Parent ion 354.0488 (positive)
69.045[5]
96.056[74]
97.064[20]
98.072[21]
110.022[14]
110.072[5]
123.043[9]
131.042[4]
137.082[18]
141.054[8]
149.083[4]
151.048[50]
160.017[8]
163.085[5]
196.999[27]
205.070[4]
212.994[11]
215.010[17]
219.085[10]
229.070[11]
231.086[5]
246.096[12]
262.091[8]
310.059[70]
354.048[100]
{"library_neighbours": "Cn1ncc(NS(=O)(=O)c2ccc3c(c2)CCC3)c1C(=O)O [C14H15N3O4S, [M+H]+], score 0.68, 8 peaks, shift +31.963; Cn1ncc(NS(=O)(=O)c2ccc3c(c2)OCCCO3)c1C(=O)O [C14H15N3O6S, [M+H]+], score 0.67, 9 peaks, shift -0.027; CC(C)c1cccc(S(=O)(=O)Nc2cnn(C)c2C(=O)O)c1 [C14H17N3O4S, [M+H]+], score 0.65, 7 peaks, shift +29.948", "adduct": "[M+H]+", "formula": "C10H10F3N5O4S", "fragments": "310.059 C9H11F3N5O2S+, 151.048 C5H6F3N2+, 96.056 C4H6N3+", "rdbe": "7", "smiles": "Cn1ncc(NS(=O)(=O)c2cnn(CC(F)(F)F)c2)c1C(=O)O", "instrument": "Bruker timsTOF Pro 2", "collision_energy": "stepped 20/40/60 eV", "ccs": "175.8"}
